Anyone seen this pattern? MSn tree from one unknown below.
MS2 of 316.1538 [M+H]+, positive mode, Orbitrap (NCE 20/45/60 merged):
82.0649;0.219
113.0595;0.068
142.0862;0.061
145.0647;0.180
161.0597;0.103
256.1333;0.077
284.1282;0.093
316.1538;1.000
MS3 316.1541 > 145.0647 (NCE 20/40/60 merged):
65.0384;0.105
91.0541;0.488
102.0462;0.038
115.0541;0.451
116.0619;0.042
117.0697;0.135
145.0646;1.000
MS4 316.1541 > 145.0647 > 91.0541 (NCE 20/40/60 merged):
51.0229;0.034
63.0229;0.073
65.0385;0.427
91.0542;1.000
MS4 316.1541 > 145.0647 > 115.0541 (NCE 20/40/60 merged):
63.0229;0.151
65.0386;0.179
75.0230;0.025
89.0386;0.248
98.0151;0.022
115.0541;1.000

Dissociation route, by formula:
C18H22NO4+ -(C8H13NO3)-> C10H9O+ -(C3H2O)-> C7H7+
C18H22NO4+ -(C8H13NO3)-> C10H9O+ -(CH2O)-> C9H7+
FORMULA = C18H21NO4
SMILES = COC(=O)C1CCN(Cc2cc(=O)oc3cc(C)ccc23)CC1
